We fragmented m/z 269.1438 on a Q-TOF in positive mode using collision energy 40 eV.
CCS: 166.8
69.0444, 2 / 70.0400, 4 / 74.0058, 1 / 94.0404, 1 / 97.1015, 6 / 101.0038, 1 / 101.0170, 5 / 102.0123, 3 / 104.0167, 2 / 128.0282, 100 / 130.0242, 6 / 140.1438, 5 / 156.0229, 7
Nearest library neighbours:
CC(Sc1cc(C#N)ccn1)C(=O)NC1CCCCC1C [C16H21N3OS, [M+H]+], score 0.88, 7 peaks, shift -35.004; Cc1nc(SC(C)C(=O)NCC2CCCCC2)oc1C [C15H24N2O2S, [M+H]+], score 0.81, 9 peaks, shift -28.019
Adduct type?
[M+H]+
So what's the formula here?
C12H20N4OS
Which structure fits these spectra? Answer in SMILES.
N(C(=O)C(C)Sc1nnc[nH]1)C1CCCCCC1
